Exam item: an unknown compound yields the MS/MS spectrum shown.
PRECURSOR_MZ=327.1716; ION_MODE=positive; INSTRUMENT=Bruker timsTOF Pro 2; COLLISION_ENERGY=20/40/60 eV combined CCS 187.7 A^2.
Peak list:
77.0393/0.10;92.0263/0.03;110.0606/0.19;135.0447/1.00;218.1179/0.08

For [M+H]+ the neutral molecule weighs 327.1716 - 1.0073 = 326.1643.
Candidates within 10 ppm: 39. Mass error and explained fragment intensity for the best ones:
C16H23FN2O4 +0.4 ppm, 100%
C12H22N8OS +1.8 ppm, 100%
C19H22N2O3 +3.9 ppm, 100%
C16H26N2O3S -6.4 ppm, 100%
Result: C19H22N2O3 (+3.9 ppm, RDBE 10). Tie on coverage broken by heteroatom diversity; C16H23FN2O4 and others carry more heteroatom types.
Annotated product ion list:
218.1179 C13H16NO2+, loss of C6H7NO
135.0447 C8H7O2+, loss of C11H16N2O; methylenedioxybenzyl or methoxybenzoyl
110.0606 C6H8NO+, loss of C13H15NO2
92.0263 C6H4O+, loss of C13H19N2O2
77.0393 C6H5+, loss of C13H18N2O3; phenyl
Putative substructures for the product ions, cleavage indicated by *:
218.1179 *C1CCN(C(=O)c2ccccc2OC)CC1
135.0447 *C(=O)c1ccccc1OC
110.0606 *Oc1ccncc1C
92.0263 *Oc1ccccc1*
Everything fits 4-{[1-(2-methoxybenzoyl)piperidin-4-yl]oxy}-3-methylpyridine, C19H22N2O3, SMILES COc1ccccc1C(=O)N1CCC(Oc2ccncc2C)CC1.
